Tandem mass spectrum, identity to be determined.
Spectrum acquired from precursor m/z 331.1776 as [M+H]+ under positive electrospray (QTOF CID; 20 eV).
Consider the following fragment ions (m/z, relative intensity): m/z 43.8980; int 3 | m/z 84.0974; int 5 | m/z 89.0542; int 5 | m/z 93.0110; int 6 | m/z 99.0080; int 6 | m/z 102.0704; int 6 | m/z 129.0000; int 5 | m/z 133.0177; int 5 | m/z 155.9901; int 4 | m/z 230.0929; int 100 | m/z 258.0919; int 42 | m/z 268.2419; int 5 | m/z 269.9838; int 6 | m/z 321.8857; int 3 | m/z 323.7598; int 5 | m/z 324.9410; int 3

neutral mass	330.1692
precursor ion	C17H23N4O3+
formula	C17H22N4O3
rdbe	9
smiles	C(C)(C)(C)NC(=O)CN(CC)C(=O)c1cc(-c2ccccn2)no1
